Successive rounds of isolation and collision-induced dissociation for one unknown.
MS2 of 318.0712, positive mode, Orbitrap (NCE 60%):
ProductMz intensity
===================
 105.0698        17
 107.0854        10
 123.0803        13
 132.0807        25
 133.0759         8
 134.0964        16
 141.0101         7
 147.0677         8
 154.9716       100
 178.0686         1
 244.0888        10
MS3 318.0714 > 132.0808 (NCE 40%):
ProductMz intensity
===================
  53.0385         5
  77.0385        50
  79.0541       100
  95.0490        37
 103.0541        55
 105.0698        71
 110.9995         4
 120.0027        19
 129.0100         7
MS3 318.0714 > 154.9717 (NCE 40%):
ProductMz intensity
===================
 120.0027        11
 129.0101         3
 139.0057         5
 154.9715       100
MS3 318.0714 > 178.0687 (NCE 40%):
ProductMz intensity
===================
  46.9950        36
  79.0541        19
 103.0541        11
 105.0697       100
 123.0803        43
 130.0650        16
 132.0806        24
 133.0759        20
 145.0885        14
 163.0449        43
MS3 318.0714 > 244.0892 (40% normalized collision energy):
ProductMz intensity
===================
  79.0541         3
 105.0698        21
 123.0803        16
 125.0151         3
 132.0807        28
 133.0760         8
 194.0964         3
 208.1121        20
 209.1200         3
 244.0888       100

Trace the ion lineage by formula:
C17H17ClNOS+ -(C8H7ClOS)-> C9H10N+
C17H17ClNOS+ -(C10H13NO)-> C7H4ClS+
C17H17ClNOS+ -(C7H5ClO)-> C10H12NS+
C17H17ClNOS+ -(C2H2OS)-> C15H15ClN+
Precursor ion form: [M+H]+
Anyone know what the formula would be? C17H16ClNOS
Propose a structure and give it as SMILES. Cc1cc(C)cc(N2C(=O)CSC2c2ccccc2Cl)c1
